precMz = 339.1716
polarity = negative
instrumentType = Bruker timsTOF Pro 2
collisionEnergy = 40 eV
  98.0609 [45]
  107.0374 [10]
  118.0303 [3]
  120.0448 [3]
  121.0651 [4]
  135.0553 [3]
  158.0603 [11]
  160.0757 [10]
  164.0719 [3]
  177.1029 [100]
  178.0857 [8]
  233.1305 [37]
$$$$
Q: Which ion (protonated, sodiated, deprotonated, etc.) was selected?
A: [M-H]-
Q: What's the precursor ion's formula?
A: C20H23N2O3-
Q: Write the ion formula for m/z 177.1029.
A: C10H13N2O-
Q: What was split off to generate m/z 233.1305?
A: C7H6O
Q: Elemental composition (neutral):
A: C20H24N2O3
Q: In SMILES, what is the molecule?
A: COc1ccccc1N1CCC(NC(=O)CCc2ccc(O)cc2)C1
